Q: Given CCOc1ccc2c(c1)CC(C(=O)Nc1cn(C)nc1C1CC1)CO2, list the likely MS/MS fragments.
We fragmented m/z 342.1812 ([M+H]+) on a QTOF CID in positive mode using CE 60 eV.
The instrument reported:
- >30%: 121.0652 103.0545 77.0385 91.0545 80.0495 93.0700 97.0763
- 5-30%: 122.0735 149.0598 107.0515 123.0456 138.1029 136.0509 82.0524 147.0445 131.0503 95.0606 109.0765 110.0719 97.0637
CCS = 185.9
